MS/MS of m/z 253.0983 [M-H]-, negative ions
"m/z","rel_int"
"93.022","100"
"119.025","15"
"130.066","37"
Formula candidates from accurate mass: C15H14N2O2 (+0.2 ppm), C7H18N4O4S (+2.8 ppm), C10H17F3N2S (-3.5 ppm), C8H19FN4S2 (+8.1 ppm), C13H13F3N2 (+9.8 ppm); 20 CHNOPSFCl formulas within 10 ppm
Formula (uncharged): C15H14N2O2
Structure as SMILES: Cc1cccc2c1CCN2C(=O)c1cc[nH]c(=O)c1
Instrument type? Bruker timsTOF Pro 2
Energy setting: 60 eV
CCS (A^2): 166.3
